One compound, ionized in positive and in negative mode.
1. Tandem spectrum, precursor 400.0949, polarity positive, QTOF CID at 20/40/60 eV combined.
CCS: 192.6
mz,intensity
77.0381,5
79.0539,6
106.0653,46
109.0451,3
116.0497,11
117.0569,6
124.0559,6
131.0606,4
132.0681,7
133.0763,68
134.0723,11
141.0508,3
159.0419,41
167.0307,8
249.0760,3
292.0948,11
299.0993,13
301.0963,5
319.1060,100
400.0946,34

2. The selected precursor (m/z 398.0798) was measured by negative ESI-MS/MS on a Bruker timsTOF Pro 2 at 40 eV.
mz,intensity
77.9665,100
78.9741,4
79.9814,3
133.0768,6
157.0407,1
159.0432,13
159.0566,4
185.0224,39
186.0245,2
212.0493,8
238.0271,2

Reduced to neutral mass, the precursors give 399.0876 from 400.0949 as [M+H]+, 399.0871 from 398.0798 as [M-H]-.
What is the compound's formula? C17H16F3N3O3S
Major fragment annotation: from the [M-H]- precursor, 212.0493 C8H10N3O2S-, 185.0224 C9H4F3O-, 159.0432 C8H6F3-, 133.0768 C8H9N2-, 77.9665 NO2S-
Suggested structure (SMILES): NS(=O)(=O)N1CCc2ccc(NC(=O)Cc3cccc(C(F)(F)F)c3)cc21
What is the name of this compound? N-(1-sulfamoyl-2,3-dihydro-1H-indol-6-yl)-2-[3-(trifluoromethyl)phenyl]acetamide
